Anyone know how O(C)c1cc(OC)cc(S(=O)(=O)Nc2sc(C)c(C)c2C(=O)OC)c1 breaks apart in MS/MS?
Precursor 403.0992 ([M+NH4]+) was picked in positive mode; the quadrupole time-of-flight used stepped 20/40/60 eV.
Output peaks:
93.057: 16
153.023: 31
153.027: 59
185.030: 32
185.052: 100
211.131: 3
343.013: 4
354.050: 7
354.056: 12
355.046: 30
CCS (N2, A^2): 275.6
